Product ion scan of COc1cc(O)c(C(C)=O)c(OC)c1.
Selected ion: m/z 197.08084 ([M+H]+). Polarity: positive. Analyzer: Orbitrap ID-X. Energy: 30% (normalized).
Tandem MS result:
strong (>30%): 151.07529 179.07045 197.08112
medium (5-30%): 43.01776 81.03321 91.05398 119.04901 123.08028 133.06468 137.05981 155.07031
weak (<5%): 93.06973 136.05188 164.04688
